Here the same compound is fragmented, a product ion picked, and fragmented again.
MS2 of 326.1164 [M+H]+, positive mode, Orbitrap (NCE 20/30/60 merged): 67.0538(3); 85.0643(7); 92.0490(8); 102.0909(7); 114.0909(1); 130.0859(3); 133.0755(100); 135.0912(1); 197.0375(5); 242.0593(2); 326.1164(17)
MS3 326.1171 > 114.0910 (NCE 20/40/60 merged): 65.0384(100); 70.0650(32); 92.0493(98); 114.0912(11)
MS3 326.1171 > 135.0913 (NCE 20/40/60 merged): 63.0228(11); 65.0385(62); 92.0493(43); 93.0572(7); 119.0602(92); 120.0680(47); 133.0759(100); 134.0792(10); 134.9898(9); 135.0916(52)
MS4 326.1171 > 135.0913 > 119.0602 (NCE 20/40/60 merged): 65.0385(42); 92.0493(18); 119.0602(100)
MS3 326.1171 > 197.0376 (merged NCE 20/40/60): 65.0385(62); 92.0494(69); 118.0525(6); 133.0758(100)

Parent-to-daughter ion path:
C14H20N3O4S+ -(C8H8N2O3S)-> C6H12NO+
C14H20N3O4S+ -(C6H9NO4S)-> C8H11N2+ -(CH4)-> C7H7N2+
C14H20N3O4S+ -(C6H11NO2)-> C8H9N2O2S+
{"formula": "C14H19N3O4S", "smiles": "CN1c2ccccc2N(CC(=O)NCC2CCCO2)S1(=O)=O"}
